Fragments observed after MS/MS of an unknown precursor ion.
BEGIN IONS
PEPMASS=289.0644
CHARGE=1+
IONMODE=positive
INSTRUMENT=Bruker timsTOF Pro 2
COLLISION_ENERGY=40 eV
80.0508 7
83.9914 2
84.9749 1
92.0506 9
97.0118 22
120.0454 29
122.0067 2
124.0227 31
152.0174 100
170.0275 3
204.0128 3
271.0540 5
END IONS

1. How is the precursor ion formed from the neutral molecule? [M+H]+
2. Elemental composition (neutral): C14H12N2O3S
3. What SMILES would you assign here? C(=O)(O)c1ccc(NC(=O)c2csc(C3CC3)n2)cc1
4. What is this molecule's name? 4-(2-cyclopropyl-1,3-thiazole-4-amido)benzoic acid
